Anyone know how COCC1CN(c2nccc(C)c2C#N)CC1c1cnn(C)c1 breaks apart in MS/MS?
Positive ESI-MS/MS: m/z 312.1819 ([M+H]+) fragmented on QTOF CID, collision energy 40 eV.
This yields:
92.0503 ; intensité 3 = C6H6N+
94.0657 ; intensité 4 = C6H8N+
95.0613 ; intensité 9 = C5H7N2+
106.0659 ; intensité 4 = C7H8N+
117.0453 ; intensité 7 = C7H5N2+
119.0611 ; intensité 10 = C7H7N2+
121.0767 ; intensité 7 = C7H9N2+
132.0686 ; intensité 4 = C8H8N2+
133.0765 ; intensité 3 = C8H9N2+
135.0921 ; intensité 10 = C8H11N2+
146.0719 ; intensité 100 = C8H8N3+
147.0925 ; intensité 6 = C9H11N2+
167.1185 ; intensité 6 = C9H15N2O+
172.0878 ; intensité 3 = C10H10N3+
198.1034 ; intensité 4 = C12H12N3+
238.1092 ; intensité 8 = C13H12N5+
CCS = 180.9
